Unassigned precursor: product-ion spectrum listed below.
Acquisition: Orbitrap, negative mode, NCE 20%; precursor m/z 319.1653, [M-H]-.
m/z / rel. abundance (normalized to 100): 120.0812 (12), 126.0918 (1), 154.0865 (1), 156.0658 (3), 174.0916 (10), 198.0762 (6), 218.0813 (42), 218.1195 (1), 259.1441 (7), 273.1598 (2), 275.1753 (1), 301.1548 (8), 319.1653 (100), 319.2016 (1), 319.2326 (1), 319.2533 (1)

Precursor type [M-H]-; M(neutral) = 319.1653 + 1.0073 = 320.1726 Da.
Exam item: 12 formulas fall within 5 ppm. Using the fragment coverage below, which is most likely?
C11H25N6O3P 0.0 ppm, 71%
C10H21FN8O3 +1.6 ppm, 81%
C15H26F2N2OS -2.5 ppm, 77%
C17H24N2O4 -3.2 ppm, 99%
With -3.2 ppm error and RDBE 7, C17H24N2O4 fits the fragments better than the alternatives.
Working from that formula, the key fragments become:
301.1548 C17H21N2O3-, loss of water (H2O)
259.1441 C15H19N2O2-, loss of C2H4O2
218.0813 C12H12NO3-, loss of C5H11NO
198.0762 C9H12NO4-, loss of C8H11N
174.0916 C11H12NO-, loss of C6H11NO3
156.0658 C7H10NO3-, loss of C10H13NO
120.0812 C8H10N-, loss of C9H13NO4
Substructures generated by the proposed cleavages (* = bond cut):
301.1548 *C(=O)C(CC(=O)Nc1ccccc1CC)NCC1CCCO1
259.1441 *Cc1ccccc1NC(=O)CC(*)NCC1CCCO1
218.0813 *C(CC(=O)Nc1ccccc1CC)C(=O)O
198.0762 *C(=O)CC(NCC1CCCO1)C(=O)O
The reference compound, CCc1ccccc1NC(=O)CC(NCC1CCCO1)C(=O)O, has the formula C17H24N2O4.
